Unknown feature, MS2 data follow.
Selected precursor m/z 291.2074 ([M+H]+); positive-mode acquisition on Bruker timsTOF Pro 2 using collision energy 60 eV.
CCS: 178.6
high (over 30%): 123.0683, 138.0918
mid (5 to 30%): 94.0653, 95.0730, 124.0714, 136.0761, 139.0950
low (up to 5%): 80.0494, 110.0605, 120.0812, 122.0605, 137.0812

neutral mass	290.1994
precursor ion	C17H27N2O2+
fragments	138.0918 C8H12NO+, 136.0761 C8H10NO+, 123.0683 C7H9NO+, 110.0605 C6H8NO+, 95.0730 C6H9N+, 94.0653 C6H8N+
formula	C17H26N2O2
rdbe	6
groups	amide, pyridine
smiles	CCc1nc(C)ccc1OCC(=O)NC1CCCCC1C
name	2-[(2-ethyl-6-methylpyridin-3-yl)oxy]-N-(2-methylcyclohexyl)acetamide
